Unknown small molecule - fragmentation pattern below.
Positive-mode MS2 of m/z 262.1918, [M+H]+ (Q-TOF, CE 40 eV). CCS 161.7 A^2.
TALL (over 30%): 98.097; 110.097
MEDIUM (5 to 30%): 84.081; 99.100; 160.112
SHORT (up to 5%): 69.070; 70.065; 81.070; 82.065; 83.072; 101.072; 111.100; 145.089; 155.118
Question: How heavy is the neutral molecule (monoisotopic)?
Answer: 261.1841
Question: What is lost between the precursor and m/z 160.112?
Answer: C4H10N2O
Question: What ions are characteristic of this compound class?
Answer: 84.081 = tetrahydropyridinium (piperidine type)
Question: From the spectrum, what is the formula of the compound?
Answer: C15H23N3O
Question: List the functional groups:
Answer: amide; tertiary amine; aniline nitrogen; benzene ring; piperidine
Question: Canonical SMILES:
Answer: c1cc(C)ccc1NC1CCN(C(C)C(N)=O)CC1
